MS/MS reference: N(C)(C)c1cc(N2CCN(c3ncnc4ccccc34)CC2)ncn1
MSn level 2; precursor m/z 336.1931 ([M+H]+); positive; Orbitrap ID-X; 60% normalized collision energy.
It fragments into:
mz,intensity,formula
44.0494,4,C2H6N+
70.0650,3,C4H8N+
95.0602,19,
145.0760,10,
163.0977,3,C8H11N4+
165.1135,26,C8H13N4+
172.0870,35,C10H10N3+
176.1057,5,C9H12N4+
191.1291,100,C10H15N4+
198.1027,11,C12H12N3+
